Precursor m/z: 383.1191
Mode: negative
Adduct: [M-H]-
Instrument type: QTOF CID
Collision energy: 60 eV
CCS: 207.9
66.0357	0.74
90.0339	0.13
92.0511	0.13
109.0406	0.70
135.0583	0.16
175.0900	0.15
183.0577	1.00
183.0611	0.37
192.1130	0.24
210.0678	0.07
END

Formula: C19H20N4O3S
Groups: amide, piperidine, furan, thiazole
Smiles: Cc1ccc(-c2nc(C(=O)N3CCC(NC(=O)c4ccc[nH]4)CC3)cs2)o1
Name: N-{1-[2-(5-methylfuran-2-yl)-1,3-thiazole-4-carbonyl]piperidin-4-yl}-1H-pyrrole-2-carboxamide
